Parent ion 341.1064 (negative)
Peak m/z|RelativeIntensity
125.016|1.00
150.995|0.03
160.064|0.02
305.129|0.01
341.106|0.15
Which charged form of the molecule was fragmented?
[M-H]-
MONOISOTOPIC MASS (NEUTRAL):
342.1135
Formula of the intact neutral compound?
C19H19ClN2O2
Structure, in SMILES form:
CCN1C(=O)CCc2cc(NC(=O)Cc3ccccc3Cl)ccc21
Instrument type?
Orbitrap ID-X, MSn scans merged into one pseudo-MS2
Collision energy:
NCE 20/30/40/60 merged
